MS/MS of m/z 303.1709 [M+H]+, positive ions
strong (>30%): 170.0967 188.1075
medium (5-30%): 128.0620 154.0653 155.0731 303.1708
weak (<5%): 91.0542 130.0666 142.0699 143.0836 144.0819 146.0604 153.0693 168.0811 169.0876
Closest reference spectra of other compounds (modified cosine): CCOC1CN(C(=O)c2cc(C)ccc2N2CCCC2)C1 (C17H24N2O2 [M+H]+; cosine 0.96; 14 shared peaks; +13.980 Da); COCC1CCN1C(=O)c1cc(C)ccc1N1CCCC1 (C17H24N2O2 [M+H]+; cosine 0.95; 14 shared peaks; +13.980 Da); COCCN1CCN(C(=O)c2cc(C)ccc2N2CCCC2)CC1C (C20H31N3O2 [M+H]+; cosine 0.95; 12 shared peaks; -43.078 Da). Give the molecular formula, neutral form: C17H22N2O3. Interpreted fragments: 188.1075 C12H14NO+; 170.0967 C12H12N+; 155.0731 C11H9N+. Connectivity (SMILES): c1(C)ccc(N2CCCC2)c(C(=O)N2CCC(C(=O)O)C2)c1. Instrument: Bruker timsTOF Pro 2. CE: stepped 20/40/60 eV. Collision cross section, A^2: 168.5.
